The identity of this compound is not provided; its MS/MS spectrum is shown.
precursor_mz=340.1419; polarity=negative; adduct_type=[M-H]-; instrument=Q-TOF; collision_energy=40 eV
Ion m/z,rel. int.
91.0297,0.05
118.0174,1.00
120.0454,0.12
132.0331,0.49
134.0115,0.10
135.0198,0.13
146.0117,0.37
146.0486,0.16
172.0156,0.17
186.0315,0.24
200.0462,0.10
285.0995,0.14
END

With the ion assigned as [M-H]-, the free molecule has mass 340.1419 + 1.0073 = 341.1492.
Exam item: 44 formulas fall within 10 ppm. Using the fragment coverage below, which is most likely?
C17H19N5O3 +1.1 ppm, 100%
C12H20ClN9O +3.6 ppm, 100%
C11H20N9O2P +4.2 ppm, 100%
C15H18F3N5O +8.3 ppm, 100%
Coverage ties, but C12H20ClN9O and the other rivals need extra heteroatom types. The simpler C17H19N5O3 is right (+1.1 ppm; RDBE 11).
How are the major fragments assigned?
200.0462 C10H6N3O2-, loss of C7H12N2O
186.0315 C9H4N3O2-, loss of C8H14N2O
172.0156 C8H2N3O2-, loss of C9H16N2O
120.0454 C7H6NO-, loss of C10H12N4O2
91.0297 C5H3N2-, loss of C12H15N3O3
Fragment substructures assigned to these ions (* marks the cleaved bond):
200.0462 *C(*)NC(=O)c1cnc2onc(CC)c2c1
172.0156 *Cc1noc2ncc(C(=O)N*)cc12
91.0297 *C(*)c1ccnn1C
Result: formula C17H19N5O3, SMILES O1CCC(NC(=O)c2cnc3onc(CC)c3c2)C1c1ccnn1C
